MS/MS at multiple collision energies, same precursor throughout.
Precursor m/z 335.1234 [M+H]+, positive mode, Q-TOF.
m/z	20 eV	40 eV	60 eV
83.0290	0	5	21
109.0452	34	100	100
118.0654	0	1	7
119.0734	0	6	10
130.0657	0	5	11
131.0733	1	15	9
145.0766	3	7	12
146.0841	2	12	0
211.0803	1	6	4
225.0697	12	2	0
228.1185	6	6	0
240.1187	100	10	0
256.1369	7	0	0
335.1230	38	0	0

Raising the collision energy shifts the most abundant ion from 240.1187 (C16H15FN+) to 109.0452 (C7H6F+).
1. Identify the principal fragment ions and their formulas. 240.1187 C16H15FN+; 225.0697 C10H13N2O2S+; 146.0841 C9H10N2+; 131.0733 C9H9N+; 130.0657 C9H8N+; 119.0734 C8H9N+; 109.0452 C7H6F+
2. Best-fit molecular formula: C17H19FN2O2S
3. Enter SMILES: CS(=O)(=O)N1CCc2c(cccc2NCc2cccc(F)c2)C1
